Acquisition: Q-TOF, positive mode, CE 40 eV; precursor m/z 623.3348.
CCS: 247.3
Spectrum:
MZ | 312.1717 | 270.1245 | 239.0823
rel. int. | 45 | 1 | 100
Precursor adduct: [2M+H]+
Any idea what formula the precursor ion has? C36H43N6O4+
Note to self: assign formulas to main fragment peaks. 312.1717 C18H22N3O2+, 239.0823 C14H11N2O2+
MolecularFormula: C18H21N3O2
Structure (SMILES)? Cc1ccc(NC(=O)c2cccnc2)cc1C(=O)N(C)C(C)C
